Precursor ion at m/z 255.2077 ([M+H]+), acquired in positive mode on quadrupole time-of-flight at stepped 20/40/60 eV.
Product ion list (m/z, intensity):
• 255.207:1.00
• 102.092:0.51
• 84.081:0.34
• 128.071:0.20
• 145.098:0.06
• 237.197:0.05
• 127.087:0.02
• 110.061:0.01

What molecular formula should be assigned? C14H26N2O2
Report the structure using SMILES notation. CC(C)(C)C1CC(NC(=O)N2CCC(O)CC2)C1
